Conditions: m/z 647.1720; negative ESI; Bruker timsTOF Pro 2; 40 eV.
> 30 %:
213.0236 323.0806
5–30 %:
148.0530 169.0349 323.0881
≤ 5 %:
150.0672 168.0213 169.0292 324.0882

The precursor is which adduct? [2M-H]-. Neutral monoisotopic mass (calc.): 324.0892. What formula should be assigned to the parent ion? C26H31N8O8S2-. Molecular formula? C13H16N4O4S. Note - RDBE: 8. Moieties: carboxylic acid, sulfonamide, benzene ring. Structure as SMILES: Cc1cc(C)c(S(=O)(=O)Nc2nnn(C)c2C)cc1C(=O)O.
